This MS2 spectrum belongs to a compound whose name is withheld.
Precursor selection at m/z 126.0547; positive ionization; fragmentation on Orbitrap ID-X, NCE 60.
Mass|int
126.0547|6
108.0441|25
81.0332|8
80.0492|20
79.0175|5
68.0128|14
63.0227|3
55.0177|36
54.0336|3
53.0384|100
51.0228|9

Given [M+H]+, one obtains M = 126.0547 - 1.0073 = 125.0474 Da.
Within 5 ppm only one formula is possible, C6H7NO2, with an error of -2.0 ppm and RDBE 4.
Reading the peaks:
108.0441 C6H6NO+, loss of water (H2O)
80.0492 C5H6N+, loss of CH2O2
79.0175 C5H3O+, loss of CH5NO
Classification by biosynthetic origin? Alkaloids / Nicotinic acid alkaloids / Pyridine alkaloids
Taken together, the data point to 6-(hydroxymethyl)pyridin-3-ol (C6H7NO2; OCc1ccc(O)cn1).
